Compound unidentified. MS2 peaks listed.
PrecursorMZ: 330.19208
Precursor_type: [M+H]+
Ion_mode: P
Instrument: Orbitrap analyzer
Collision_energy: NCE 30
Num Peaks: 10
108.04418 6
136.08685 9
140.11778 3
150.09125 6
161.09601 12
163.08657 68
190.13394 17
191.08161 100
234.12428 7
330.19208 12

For [M+H]+ the neutral molecule weighs 330.19208 - 1.0073 = 329.1848.
14 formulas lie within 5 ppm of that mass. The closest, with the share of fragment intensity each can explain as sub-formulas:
C17H23N5O2 -1.1 ppm, 100%
C12H24ClN9 +1.5 ppm, 53%
C9H25ClFN9O -2.0 ppm, 59%
C14H24FN5O3 -4.6 ppm, 56%
Highest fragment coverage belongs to C17H23N5O2, which deviates by -1.1 ppm and has RDBE 9.
Major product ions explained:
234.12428 C12H16N3O2+, loss of C5H8N2
191.08161 C10H11N2O2+, loss of C7H13N3
190.13394 C11H16N3+, loss of C6H8N2O2
163.08657 C9H11N2O+, loss of C8H13N3O
136.08685 C7H10N3+, loss of C10H14N2O2
Fragment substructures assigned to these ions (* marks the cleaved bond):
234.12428 *CCNC(=O)C(C)n1nc2c(cc1=O)CCC2
191.08161 *C(=O)C(C)n1nc2c(cc1=O)CCC2
163.08657 *C(C)n1nc2c(cc1=O)CCC2
136.08685 *NCCn1nc(C)cc1C
Conclusion: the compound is Cc1cc(C)n(CCNC(=O)C(C)n2nc3c(cc2=O)CCC3)n1, formula C17H23N5O2.
